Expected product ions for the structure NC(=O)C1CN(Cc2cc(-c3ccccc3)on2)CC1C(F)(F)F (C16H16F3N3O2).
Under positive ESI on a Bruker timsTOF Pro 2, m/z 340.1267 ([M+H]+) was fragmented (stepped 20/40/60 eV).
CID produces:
- strong [above 30% of base peak]: 166.048 [C6H7F3NO+], 195.075 [C7H10F3N2O+], 340.128 [C16H17F3N3O2+]
- medium [5-30%]: 137.021 [C5H4F3O+], 138.053 [C5H7F3N+], 150.053 [C6H7F3N+], 178.048 [C7H7F3NO+]
- weak [below 5%]: 98.040, 103.036 [C5H5F2+], 109.026 [C4H4F3+], 130.047 [C6H6F2N+], 323.101 [C16H14F3N2O2+]
Ion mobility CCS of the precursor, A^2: 177.4
